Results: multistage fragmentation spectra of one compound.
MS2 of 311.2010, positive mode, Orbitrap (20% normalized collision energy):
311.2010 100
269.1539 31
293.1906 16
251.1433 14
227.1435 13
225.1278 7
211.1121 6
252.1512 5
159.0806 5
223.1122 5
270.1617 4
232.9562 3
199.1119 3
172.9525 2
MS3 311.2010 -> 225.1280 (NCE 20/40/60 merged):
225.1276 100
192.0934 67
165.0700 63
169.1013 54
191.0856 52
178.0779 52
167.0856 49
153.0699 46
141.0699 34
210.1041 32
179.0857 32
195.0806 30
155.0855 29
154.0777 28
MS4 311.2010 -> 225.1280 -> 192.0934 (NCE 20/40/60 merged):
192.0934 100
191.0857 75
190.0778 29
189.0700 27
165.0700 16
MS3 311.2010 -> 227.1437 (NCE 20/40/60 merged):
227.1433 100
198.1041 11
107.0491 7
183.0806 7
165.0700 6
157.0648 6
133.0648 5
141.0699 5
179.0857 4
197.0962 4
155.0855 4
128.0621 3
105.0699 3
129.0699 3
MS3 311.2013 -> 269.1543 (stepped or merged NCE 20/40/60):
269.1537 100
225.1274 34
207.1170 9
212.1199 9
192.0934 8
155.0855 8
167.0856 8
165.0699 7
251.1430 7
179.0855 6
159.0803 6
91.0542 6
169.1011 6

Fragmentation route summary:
C21H27O2+ -(C5H10O)-> C16H17O+ -(CH5O)-> C15H12+
C21H27O2+ -(C5H8O)-> C16H19O+
C21H27O2+ -(C3H6)-> C18H21O2+
Adduct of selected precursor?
[M+H]+
Neutral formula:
C21H26O2
Proposed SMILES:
C=CCC1(O)CCC2C3CCC4=CC(=O)CCC4=C3C=CC21C
Give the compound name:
Altrenogest
